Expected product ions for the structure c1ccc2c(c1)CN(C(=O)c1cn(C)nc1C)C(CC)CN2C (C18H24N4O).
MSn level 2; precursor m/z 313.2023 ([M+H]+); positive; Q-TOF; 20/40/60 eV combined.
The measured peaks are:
123.056:100[C6H7N2O+] 174.129:10[C12H16N+] 194.129:13[C10H16N3O+] 313.203:8[C18H25N4O+]
